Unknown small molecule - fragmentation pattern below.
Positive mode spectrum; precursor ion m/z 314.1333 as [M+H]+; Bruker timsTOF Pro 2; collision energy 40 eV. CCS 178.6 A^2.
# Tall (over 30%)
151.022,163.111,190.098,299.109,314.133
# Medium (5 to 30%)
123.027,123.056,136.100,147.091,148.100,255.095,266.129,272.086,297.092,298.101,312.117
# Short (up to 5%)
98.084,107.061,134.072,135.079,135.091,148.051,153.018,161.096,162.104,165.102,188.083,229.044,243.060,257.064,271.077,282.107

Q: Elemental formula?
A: C17H19N3OS
Q: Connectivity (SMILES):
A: CSc1ccccc1C(=O)Nc1ccc(N2CCCC2)nc1
